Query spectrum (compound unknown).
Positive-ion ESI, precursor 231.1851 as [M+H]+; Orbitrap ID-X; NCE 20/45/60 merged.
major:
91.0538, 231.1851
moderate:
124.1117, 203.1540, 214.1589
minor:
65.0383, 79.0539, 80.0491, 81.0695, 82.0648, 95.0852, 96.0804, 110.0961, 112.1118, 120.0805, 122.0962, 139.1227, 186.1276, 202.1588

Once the [M+H]+ adduct is accounted for, M = 231.1851 - 1.0073 = 230.1778 Da.
The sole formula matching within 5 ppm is C15H22N2, at -2.1 ppm with RDBE 6.
Formulas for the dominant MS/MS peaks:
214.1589 C15H20N+, loss of ammonia (H3N)
203.1540 C13H19N2+, loss of ethylene (C2H4)
202.1588 C14H20N+, loss of CH3N
124.1117 C8H14N+, loss of C7H9N
96.0804 C6H10N+, loss of C9H13N
91.0538 C7H7+, loss of C8H16N2; benzyl/tropylium
Suggested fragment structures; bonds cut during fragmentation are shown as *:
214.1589 *CCC1(C*)CCCCN1Cc1ccccc1
124.1117 *CCCCC1(*)CCNC1
96.0804 *CCC1(*)CCNC1
91.0538 *Cc1ccccc1
These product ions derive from c1ccc(CN2CCCCC23CCNC3)cc1, molecular formula C15H22N2.
Chiral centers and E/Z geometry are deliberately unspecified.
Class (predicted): Benzylpiperidines
